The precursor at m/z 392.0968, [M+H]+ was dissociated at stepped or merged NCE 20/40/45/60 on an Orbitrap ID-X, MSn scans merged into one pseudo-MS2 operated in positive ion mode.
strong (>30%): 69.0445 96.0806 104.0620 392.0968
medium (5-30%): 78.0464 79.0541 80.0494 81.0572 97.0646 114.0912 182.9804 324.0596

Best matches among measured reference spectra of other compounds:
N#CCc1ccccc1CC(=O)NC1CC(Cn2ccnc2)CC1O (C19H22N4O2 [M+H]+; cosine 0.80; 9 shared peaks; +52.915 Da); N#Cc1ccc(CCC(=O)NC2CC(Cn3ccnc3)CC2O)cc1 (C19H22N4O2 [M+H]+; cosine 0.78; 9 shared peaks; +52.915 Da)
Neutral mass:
391.0895
From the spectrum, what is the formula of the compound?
C18H22BrN3O2
Note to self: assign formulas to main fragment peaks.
182.9804 C8H8Br+; 104.0620 C8H8+; 97.0646 C6H9O+; 96.0806 C6H10N+; 81.0572 C5H7N+; 80.0494 C5H6N+; 79.0541 C6H7+; 69.0445 C3H5N2+
Translate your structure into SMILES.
O=C(CCc1cccc(Br)c1)NC1CC(Cn2ccnc2)CC1O
